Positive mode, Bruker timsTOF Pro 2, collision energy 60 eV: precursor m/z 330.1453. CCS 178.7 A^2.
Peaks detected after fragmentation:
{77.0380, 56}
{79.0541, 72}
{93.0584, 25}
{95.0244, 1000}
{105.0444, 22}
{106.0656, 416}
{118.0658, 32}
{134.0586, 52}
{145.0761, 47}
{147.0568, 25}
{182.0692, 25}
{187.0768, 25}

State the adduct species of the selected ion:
[M+H]+
Annotated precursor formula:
C17H20N3O4+
Q: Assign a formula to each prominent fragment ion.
106.0656 C7H8N+, 95.0244 C4H3N2O+, 79.0541 C6H7+
Are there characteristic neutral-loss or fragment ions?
77.0380 = phenyl
Based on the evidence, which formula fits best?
C17H19N3O4
RDBE:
10
Structure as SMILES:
Cc1ccc(NC(=O)c2ccn(C3CCOCC3)n2)cc1C(=O)O
